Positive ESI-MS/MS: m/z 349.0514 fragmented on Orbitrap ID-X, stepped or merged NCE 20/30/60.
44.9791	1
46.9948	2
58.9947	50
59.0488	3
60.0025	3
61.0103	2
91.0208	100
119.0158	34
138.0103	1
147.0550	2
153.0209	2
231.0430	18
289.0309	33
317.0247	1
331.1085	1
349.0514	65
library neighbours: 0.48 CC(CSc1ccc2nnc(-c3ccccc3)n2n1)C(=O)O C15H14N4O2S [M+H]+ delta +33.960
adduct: [M+H]+
formula: C15H13ClN4O2S
fragments: 289.0309 C13H10ClN4S+; 231.0430 C11H8ClN4+; 119.0158 C4H7O2S+; 91.0208 C3H7OS+; 60.0025 C2H4S+; 58.9947 C2H3S+
smiles: COC(=O)C(C)Sc1ccc2nnc(-c3ccc(Cl)cc3)n2n1
